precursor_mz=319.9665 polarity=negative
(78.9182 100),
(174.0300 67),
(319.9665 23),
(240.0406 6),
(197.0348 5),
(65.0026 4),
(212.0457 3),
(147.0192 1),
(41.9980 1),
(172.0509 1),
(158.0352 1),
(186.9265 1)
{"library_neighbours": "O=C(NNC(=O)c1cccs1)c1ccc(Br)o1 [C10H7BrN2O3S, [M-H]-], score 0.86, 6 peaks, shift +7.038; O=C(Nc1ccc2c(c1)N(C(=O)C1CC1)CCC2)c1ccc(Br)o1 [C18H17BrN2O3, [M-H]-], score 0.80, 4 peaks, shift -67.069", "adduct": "[M-H]-", "formula": "C12H8BrN3O3", "fragments": "240.0406 C12H6N3O3-; 174.0300 C8H4N3O2-; 78.9182 Br-; 65.0026 C4HO-", "neutral_losses": "BrH (hydrogen bromide) to 240.0406", "groups": "amide; benzene ring; furan; imidazole; aryl bromide", "smiles": "O=C(Nc1ccc2[nH]c(=O)[nH]c2c1)c1ccc(Br)o1", "instrument": "Orbitrap ID-X", "collision_energy": "NCE 30"}
